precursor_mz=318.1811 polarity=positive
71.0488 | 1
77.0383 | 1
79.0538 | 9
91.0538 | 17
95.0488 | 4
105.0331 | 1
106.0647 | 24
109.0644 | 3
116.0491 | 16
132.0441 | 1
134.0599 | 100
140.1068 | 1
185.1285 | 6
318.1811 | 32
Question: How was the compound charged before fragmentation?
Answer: [M+H]+
Question: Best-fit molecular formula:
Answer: C17H23N3O3
Question: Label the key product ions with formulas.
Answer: 134.0599 C8H8NO+, 116.0491 C8H6N+, 106.0647 C7H8N+, 91.0538 C7H7+, 79.0538 C6H7+
Question: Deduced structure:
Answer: CNc1ccccc1C(=O)N1CCN(C(=O)C2CCCO2)CC1
Question: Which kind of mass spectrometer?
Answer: Orbitrap ID-X
Question: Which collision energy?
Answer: NCE 15/20/30/60 merged
